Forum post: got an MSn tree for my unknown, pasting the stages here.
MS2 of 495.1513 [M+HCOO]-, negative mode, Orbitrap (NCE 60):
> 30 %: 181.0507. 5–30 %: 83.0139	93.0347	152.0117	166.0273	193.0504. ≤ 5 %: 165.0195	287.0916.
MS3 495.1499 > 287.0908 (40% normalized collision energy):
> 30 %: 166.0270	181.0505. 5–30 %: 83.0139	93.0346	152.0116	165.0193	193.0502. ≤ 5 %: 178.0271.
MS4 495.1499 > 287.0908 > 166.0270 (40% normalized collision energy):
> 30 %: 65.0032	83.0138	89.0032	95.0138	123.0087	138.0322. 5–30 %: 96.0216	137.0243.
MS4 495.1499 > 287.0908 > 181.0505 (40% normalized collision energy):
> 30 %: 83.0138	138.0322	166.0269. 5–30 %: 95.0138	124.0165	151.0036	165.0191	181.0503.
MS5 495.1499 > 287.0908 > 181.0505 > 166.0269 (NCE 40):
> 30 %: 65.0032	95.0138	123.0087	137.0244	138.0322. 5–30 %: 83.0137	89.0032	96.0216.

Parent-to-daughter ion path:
C23H27O12- -(C7H12O7)-> C16H15O5- -(C8H9O)-> C8H6O4-
C23H27O12- -(C7H12O7)-> C16H15O5- -(C7H6O)-> C9H9O4- -(CH3)-> C8H6O4-
1. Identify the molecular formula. C22H26O10
2. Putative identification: 4-Methoxyphlorizin
3. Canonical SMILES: COc1ccc(CCC(=O)c2c(O)cc(O)cc2OC2OC(CO)C(O)C(O)C2O)cc1
4. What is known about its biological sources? Iryanthera sagotiana
